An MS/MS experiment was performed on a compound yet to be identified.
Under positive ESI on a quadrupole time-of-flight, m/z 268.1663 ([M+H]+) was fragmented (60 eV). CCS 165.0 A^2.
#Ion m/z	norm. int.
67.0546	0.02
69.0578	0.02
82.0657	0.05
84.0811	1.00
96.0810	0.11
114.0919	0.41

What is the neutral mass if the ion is [M+H]+? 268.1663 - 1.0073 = 267.1590 Da.
Candidates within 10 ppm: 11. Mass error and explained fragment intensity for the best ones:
C13H21N3O3 +2.7 ppm, 100%
C11H18FN7 -6.5 ppm, 100%
C7H22N7O2P +6.6 ppm, 100%
Candidates C13H21N3O3 and C11H18FN7 share identical fragment coverage; final call C13H21N3O3 (+2.7 ppm, RDBE 5).
My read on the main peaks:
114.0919 C6H12NO+, loss of C7H10N2O2
96.0810 C6H10N+, loss of C7H12N2O3
84.0811 C5H10N+, loss of C8H12N2O3; tetrahydropyridinium (piperidine type)
82.0657 C5H8N+, loss of C8H14N2O3
Explained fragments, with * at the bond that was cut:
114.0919 *C(=O)C1CCCCN1*
96.0810 *CN1CCCCC1*
84.0811 *C1CCCCN1*
82.0657 *C1CCCCN1*
Result: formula C13H21N3O3, SMILES CCCCc1nc(CN2CCCCC2C(=O)O)no1
Chiral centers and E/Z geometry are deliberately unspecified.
